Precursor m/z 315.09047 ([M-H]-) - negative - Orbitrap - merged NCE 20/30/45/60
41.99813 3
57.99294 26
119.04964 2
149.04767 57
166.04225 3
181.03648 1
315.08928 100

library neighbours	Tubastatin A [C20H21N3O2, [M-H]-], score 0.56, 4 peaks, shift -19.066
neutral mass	316.0979
formula	C17H17ClN2O2
fragments	57.99294 CNO2-
smiles	O=C(NO)c1ccc(CN2CCCc3cc(Cl)ccc32)cc1
